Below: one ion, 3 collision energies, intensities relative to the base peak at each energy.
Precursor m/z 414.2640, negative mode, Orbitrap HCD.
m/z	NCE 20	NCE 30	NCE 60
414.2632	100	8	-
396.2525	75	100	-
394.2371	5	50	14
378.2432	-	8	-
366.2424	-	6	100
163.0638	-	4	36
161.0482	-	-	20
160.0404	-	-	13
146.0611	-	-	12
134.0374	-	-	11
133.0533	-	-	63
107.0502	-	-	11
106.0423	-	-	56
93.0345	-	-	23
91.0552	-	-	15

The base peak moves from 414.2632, C25H36NO4-, at the lowest energy to 366.2424, C24H32NO2-, at the highest.
{"adduct": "[M-H]-", "fragments": "396.2525 C25H34NO3-; 366.2424 C24H32NO2-; 163.0638 C9H9NO2-; 146.0611 C9H8NO-; 134.0374 C8H6O2-; 133.0533 C8H7NO-; 107.0502 C7H7O-; 106.0423 C7H6O-", "formula": "C25H37NO4", "name": "salmeterol", "smiles": "OCc1cc(C(O)CNCCCCCCOCCCCc2ccccc2)ccc1O"}
